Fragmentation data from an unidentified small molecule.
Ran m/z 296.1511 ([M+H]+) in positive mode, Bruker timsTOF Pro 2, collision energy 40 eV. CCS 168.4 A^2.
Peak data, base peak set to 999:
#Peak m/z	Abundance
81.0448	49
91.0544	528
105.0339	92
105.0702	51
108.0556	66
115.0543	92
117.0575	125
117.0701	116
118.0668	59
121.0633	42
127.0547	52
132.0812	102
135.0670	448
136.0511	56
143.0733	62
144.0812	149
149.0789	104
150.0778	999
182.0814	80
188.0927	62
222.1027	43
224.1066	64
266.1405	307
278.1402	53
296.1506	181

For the [M+H]+ case the neutral comes to 296.1511 - 1.0073 = 295.1438 Da.
Tolerance 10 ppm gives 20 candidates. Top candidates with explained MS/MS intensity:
C16H17N5O +1.7 ppm, 94%
C13H18FN5O2 -2.1 ppm, 93%
C15H21NO5 +6.3 ppm, 48%
C13H21N5OS -9.7 ppm, 81%
Highest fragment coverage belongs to C16H17N5O, which deviates by +1.7 ppm and has RDBE 11.
Fragment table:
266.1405 C15H16N5+, loss of formaldehyde (CH2O)
150.0778 C6H8N5+, loss of C10H10O
144.0812 C10H10N+, loss of C6H8N4O
135.0670 C6H7N4+, loss of C10H11NO
132.0812 C9H10N+, loss of C7H8N4O
117.0701 C9H9+, loss of C7H9N5O
117.0575 C8H7N+, loss of C8H11N4O
115.0543 C9H7+, loss of C7H11N5O
91.0544 C7H7+, loss of C9H11N5O; benzyl/tropylium
Fragments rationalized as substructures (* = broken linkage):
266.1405 *CC(Nc1ccc2nnc(C)n2n1)C(*)c1ccccc1
150.0778 *Nc1ccc2nnc(C)n2n1
135.0670 *c1ccc2nnc(C)n2n1
91.0544 *C(*)c1ccccc1
The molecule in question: 3-methyl-N-(2-phenyloxolan-3-yl)-[1,2,4]triazolo[4,3-b]pyridazin-6-amine (C16H17N5O), SMILES Cc1nnc2ccc(NC3CCOC3c3ccccc3)nn12.
